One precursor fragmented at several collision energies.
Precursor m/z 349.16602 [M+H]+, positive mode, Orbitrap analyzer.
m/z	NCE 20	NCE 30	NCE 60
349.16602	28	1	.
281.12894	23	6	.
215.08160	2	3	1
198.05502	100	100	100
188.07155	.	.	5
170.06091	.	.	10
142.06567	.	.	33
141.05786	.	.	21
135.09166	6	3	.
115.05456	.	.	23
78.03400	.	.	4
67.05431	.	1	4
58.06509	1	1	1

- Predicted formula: C20H20N4O2
- Molecular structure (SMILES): O=C(NC1CC(Cn2cccn2)C1)c1ccc(Oc2cccnc2)cc1
